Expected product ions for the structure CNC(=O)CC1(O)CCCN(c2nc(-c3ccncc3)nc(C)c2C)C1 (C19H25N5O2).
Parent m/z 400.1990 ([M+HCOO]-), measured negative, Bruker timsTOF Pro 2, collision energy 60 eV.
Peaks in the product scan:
30-100%:
84.0456, 196.0878
5-30%:
72.0470, 194.0736, 225.0792, 234.1009, 263.1297
0-5%:
281.1355
CCS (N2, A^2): 199.8
